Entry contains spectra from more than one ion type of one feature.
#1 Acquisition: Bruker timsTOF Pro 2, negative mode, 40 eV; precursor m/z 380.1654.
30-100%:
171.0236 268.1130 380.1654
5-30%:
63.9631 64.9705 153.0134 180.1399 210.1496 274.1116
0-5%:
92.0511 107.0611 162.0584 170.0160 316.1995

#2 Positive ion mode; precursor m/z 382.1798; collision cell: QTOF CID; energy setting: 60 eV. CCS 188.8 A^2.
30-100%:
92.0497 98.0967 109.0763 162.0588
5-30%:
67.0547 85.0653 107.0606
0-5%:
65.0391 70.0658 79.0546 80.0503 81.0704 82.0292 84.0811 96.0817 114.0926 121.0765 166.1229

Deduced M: 381.1727 from 380.1654 as [M-H]-, 381.1725 from 382.1798 as [M+H]+.
{"formula": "C18H27N3O4S", "fragments": "from the [M+H]+ precursor, 162.0588 C6H12NO2S+, 109.0763 C6H9N2+, 98.0967 C6H12N+, 92.0497 C6H6N+, 85.0653 C5H9O+", "smiles": "C(=O)(C1CCOCC1)N1CCCC(CS(=O)(=O)NCc2ccccn2)C1"}
